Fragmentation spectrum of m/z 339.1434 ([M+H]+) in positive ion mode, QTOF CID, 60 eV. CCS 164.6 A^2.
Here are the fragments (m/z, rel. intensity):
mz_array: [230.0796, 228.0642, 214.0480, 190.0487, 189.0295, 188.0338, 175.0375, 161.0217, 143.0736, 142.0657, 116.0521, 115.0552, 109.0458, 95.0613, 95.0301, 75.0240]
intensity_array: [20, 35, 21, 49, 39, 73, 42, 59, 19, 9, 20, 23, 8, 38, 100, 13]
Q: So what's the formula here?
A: C16H17F3N4O
Q: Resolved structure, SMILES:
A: FC(F)(F)Oc1cccc(N2CCC(NCc3cncnc3)C2)c1
